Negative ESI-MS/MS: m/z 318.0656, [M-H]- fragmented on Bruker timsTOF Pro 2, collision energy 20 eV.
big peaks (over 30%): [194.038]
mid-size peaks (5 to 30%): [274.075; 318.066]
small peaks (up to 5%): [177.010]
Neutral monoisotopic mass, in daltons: 319.0724
Write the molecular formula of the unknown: C15H14ClN3O3
Peak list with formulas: 274.075 C14H13ClN3O-, 194.038 C10H9ClNO-, 177.010 C10H6ClO-
Structure, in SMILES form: C(=O)(Nc1ccn(CC(=O)O)n1)C1CC1c1ccccc1Cl
